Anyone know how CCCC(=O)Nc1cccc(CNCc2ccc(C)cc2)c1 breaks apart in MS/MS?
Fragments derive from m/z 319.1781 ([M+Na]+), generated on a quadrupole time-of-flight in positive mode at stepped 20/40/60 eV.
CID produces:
93.0574 -> I=21 C6H7N+
106.0662 -> I=3 C7H8N+
107.0739 -> I=3 C7H9N+
108.0815 -> I=26 C7H10N+
124.0763 -> I=4
136.0763 -> I=100 C8H10NO+
143.0376 -> I=12 C9H5NO+
319.1744 -> I=2
Ion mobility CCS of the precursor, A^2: 175.3
